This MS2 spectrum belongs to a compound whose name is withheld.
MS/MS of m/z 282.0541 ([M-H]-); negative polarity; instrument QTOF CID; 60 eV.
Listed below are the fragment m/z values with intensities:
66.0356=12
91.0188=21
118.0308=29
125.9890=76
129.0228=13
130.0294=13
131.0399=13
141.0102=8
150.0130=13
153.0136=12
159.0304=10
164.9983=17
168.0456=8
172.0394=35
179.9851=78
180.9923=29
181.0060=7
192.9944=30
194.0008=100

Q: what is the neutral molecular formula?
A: C13H14ClNO4
Q: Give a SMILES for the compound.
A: COc1cc(C(=O)NC2CC(C(=O)O)C2)ccc1Cl
